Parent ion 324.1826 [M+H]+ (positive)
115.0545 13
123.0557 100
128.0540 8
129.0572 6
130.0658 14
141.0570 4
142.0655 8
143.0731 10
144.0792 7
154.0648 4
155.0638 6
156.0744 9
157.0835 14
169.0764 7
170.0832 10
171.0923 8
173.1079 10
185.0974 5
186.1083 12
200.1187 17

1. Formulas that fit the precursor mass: C15H30FNOS2 (+0.1 ppm), C18H21N5O (+2.2 ppm), C16H26N3O2P (-2.9 ppm), C13H27FN3O3P (-6.4 ppm); 22 CHNOPSFCl formulas within 10 ppm
2. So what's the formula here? C18H21N5O
3. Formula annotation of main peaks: 200.1187 C12H14N3+, 173.1079 C11H13N2+, 171.0923 C11H11N2+, 170.0832 C11H10N2+, 143.0731 C10H9N+, 142.0655 C10H8N+, 130.0658 C9H8N+, 123.0557 C6H7N2O+
4. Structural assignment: Cc1nn(C)cc1C(=O)NCc1cc(N(C)C)nc2ccccc12
5. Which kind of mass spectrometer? Bruker timsTOF Pro 2
6. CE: 60 eV
7. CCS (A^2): 183.1
